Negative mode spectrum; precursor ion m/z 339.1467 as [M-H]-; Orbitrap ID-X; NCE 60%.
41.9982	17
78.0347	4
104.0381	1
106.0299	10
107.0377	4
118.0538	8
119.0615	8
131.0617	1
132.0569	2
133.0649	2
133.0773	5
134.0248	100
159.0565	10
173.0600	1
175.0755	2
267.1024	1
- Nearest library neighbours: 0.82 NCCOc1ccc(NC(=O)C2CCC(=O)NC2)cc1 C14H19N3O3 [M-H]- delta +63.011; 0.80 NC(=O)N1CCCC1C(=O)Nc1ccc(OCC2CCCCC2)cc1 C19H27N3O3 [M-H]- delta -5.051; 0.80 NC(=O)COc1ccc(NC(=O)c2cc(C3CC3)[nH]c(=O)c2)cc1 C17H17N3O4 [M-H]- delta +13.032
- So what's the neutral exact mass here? 340.1535
- Molecular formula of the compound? C18H20N4O3
- Report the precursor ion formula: C18H19N4O3-
- Identify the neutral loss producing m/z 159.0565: C9H12N2O2
- Groups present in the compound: amide; methoxy; benzene ring
- Best-matching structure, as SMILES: COc1ccc(NC(=O)Cn2c(C)cc(-c3nnc(C)o3)c2C)cc1
